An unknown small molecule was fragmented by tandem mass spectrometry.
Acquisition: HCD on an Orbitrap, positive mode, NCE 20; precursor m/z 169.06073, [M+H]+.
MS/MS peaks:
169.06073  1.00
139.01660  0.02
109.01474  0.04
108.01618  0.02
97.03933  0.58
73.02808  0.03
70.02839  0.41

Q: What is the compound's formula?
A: C7H8N2O3
Q: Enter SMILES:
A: c1cncn(CCC(=O)O)c1=O
